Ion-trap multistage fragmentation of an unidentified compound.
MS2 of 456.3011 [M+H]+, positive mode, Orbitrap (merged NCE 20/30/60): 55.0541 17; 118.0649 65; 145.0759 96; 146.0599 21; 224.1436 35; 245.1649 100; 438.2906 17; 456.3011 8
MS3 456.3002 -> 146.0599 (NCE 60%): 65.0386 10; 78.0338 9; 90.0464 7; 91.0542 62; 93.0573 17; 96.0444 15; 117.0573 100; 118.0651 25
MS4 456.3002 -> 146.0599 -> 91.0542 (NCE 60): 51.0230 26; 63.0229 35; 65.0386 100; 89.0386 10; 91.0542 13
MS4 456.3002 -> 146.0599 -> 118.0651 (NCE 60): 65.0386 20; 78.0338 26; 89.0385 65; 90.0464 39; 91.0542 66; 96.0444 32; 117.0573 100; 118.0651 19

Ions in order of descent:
C30H38N3O+ -(C21H30N2)-> C9H8NO+ -(C2HNO)-> C7H7+
C30H38N3O+ -(C21H30N2)-> C9H8NO+ -(CO)-> C8H8N+
Question: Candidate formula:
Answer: C30H37N3O
Question: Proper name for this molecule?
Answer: (1R,2R)-2-PCCA
Question: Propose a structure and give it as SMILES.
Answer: CCCc1ccc(-c2ccc(N(CC(N)C(C)CC)C(=O)C3CC3c3ccccn3)cc2)cc1
